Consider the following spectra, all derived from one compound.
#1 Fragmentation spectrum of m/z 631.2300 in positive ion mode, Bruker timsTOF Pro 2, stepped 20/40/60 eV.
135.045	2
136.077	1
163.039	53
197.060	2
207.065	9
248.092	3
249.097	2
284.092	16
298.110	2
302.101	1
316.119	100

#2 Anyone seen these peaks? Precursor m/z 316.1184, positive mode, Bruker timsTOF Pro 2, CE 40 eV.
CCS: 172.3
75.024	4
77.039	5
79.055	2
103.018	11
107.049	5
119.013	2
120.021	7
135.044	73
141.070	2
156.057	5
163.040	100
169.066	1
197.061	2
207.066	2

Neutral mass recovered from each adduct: 315.1114 from 631.2300 as [2M+H]+, 315.1111 from 316.1184 as [M+H]+.
Q: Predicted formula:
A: C17H17NO5
Q: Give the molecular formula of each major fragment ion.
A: from the [2M+H]+ precursor, 316.119 C17H18NO5+; 284.092 C16H14NO4+; 207.065 C11H11O4+; 163.039 C9H7O3+
Q: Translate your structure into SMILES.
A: COC(=O)c1cccc(C(=O)N2CCOC(c3ccco3)C2)c1
